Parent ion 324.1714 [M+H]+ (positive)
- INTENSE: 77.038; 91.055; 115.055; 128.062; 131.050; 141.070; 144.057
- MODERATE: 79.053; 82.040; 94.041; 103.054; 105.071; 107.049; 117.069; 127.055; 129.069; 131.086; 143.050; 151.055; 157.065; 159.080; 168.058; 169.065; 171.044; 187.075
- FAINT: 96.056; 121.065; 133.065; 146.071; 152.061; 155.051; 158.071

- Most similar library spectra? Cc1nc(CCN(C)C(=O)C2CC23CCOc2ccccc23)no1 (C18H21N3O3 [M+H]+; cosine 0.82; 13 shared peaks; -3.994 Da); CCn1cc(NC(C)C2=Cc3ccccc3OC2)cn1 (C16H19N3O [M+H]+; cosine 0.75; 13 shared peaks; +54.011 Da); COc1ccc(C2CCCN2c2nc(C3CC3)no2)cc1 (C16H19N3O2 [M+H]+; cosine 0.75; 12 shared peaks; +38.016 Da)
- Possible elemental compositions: C14H24F3N3S (-0.6 ppm), C19H21N3O2 (+2.3 ppm), C14H22ClN7 (+5.0 ppm); 28 CHNOPSFCl formulas within 10 ppm
- Predicted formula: C19H21N3O2
- Structurally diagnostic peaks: 77.038 = phenyl
- Proposed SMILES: O1CCC2(CC2C(=O)Nc2cnn(CC3CC3)c2)c2ccccc21
- Instrument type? Bruker timsTOF Pro 2
- Collision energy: 60 eV
- Collision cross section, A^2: 189.6
